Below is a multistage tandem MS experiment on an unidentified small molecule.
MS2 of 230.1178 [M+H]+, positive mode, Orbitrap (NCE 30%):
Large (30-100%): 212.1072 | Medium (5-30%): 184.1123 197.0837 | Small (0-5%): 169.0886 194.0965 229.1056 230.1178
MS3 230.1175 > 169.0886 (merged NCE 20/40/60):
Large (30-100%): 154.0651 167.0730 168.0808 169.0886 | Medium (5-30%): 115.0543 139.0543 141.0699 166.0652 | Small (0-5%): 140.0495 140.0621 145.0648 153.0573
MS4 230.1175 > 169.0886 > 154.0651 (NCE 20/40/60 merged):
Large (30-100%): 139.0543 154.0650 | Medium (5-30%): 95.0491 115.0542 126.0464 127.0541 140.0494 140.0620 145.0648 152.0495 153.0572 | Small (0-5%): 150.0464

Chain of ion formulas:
C14H16NO2+ -(C2H5O2)-> C12H11N+ -(CH3)-> C11H8N+
Formula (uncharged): C14H15NO2
Write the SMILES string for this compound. Cc1ccc(-n2c(C)ccc2C)c(C(=O)O)c1
